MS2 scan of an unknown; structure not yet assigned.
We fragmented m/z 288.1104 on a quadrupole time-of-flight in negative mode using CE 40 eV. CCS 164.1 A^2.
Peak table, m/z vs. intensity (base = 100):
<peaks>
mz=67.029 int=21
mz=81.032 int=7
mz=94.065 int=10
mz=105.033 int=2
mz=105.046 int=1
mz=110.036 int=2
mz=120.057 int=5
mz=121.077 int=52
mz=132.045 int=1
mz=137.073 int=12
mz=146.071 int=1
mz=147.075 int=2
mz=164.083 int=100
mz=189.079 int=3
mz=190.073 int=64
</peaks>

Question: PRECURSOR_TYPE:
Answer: [M-H]-
Question: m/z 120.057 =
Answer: C6H6N3-
Question: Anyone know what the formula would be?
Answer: C13H15N5O3
Question: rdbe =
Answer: 9
Question: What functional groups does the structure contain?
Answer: carboxylic acid; amide; pyrazole
Question: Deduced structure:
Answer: O=C(O)Cn1ccc(NC(=O)c2cnn(CC3CC3)c2)n1
